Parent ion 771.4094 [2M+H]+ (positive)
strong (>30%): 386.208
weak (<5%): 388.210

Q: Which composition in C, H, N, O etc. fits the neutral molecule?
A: C21H27N3O4
Q: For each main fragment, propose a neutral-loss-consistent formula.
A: 386.208 C21H28N3O4+
Q: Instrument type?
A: Bruker timsTOF Pro 2
Q: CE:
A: 20 eV
Q: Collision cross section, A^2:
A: 283.9
